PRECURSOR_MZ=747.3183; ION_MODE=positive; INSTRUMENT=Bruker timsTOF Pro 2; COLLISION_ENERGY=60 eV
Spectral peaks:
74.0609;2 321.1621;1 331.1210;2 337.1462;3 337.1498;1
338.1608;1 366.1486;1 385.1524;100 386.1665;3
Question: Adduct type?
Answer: [2M+Na]+
Question: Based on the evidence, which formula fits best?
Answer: C19H23FN2O4
Question: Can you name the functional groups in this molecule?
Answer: carboxylic acid; amide; benzene ring; pyrrolidine
Question: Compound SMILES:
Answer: O=C(Nc1cccc(C(=O)N2CCC(F)(C(=O)O)C2)c1)C1CCCCC1
